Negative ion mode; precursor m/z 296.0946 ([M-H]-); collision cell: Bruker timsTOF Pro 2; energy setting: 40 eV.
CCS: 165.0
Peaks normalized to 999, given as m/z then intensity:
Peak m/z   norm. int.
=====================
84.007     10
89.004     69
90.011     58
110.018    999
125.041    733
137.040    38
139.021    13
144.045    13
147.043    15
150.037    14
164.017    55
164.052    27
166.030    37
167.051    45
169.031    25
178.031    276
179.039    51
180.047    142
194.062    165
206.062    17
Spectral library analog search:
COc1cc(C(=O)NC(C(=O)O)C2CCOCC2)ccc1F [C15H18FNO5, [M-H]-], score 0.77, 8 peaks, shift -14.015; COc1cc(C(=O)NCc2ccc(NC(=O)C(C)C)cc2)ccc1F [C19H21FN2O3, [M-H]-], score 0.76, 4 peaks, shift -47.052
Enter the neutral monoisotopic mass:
297.1013
Give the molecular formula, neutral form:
C14H16FNO5
Note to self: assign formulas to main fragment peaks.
178.031 C9H5FNO2-; 125.041 C7H6FO-; 110.018 C6H3FO-
Suggested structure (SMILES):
COc1cc(C(=O)N2CCOCC2CC(=O)O)ccc1F
